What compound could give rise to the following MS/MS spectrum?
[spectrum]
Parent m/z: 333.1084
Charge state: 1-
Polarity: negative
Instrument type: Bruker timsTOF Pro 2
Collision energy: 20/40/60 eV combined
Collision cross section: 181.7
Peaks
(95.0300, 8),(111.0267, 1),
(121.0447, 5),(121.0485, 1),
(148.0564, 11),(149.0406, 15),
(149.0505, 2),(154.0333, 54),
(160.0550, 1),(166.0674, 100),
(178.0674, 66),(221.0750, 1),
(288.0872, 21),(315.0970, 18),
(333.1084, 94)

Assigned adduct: [M-H]-. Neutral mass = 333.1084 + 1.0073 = 334.1157 Da.
Taking C17H19FN2O2S from the 76 candidates at 10 ppm (+1.6 ppm error, RDBE 9).
Product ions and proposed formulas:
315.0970 C17H16FN2OS-, loss of water (H2O)
288.0872 C16H15FNOS-, loss of formamide (or NH3 + CO) (CH3NO)
178.0674 C10H9FNO-, loss of C7H9NOS
166.0674 C9H9FNO-, loss of C8H9NOS
154.0333 C7H8NOS-, loss of C10H10FNO
149.0406 C9H6FO-, loss of C8H12N2OS
148.0564 C9H7FN-, loss of C8H11NO2S
95.0300 C6H4F-, loss of C11H14N2O2S
For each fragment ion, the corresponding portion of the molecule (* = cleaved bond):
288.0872 *C(CNC(=O)c1cc(C)sc1C)Cc1ccc(F)cc1
178.0674 *CC(Cc1ccc(F)cc1)C(N)=O
166.0674 *C(Cc1ccc(F)cc1)C(N)=O
154.0333 *NC(=O)c1cc(C)sc1C
These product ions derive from Cc1cc(C(=O)NCC(Cc2ccc(F)cc2)C(N)=O)c(C)s1, molecular formula C17H19FN2O2S.
